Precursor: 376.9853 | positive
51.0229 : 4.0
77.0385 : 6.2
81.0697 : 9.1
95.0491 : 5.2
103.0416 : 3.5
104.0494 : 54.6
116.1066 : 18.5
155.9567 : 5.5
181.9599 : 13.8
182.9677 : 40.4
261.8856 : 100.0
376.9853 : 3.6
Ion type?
[M+H]+
From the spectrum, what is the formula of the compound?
C13H18Br2N2O
Into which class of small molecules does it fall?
Benzene and substituted derivatives / Phenylmethylamines
Groups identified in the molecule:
alcohol; secondary amine; aniline nitrogen; benzene ring; aryl bromide
Inferred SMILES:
Nc1c(Br)cc(Br)cc1CNC1CCC(O)CC1
MS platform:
Orbitrap ID-X, MSn scans merged into one pseudo-MS2
Which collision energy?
merged NCE 20/30/40/60
